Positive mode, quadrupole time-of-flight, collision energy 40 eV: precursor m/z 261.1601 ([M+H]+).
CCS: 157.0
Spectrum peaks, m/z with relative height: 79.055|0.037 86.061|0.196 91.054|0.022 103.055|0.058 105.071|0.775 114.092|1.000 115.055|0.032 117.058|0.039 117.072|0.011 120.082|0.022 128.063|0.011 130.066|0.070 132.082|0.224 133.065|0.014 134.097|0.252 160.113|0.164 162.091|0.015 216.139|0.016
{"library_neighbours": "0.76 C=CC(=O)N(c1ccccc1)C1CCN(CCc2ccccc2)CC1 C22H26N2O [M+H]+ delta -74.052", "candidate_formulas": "C8H20N8S (-1.3 ppm), C15H20N2O2 (+1.3 ppm), C10H21ClN6 (+4.6 ppm), C13H25O3P (-5.0 ppm); 8 CHNOPSFCl formulas within 10 ppm", "formula": "C15H20N2O2", "precursor_ion": "C15H21N2O2+", "smiles": "CCC(=O)N1CCCNC(=O)C1Cc1ccccc1"}
